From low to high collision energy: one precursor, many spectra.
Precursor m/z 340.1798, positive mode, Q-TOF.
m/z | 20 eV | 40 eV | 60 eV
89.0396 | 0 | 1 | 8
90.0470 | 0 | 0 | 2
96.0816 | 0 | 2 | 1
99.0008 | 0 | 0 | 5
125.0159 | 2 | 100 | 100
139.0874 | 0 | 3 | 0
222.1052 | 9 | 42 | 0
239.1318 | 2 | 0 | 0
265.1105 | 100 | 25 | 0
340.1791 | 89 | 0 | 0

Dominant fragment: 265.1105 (C14H18ClN2O+) at low energy, 125.0159 (C7H6Cl+) at high energy.
ADDUCT: [M+H]+
FRAGMENTS: 265.1105 C14H18ClN2O+, 222.1052 C13H17ClN+, 125.0159 C7H6Cl+
FORMULA: C17H26ClN3O2
SMILES: CC(CO)NC(=O)NCC1CCN(Cc2ccccc2Cl)CC1
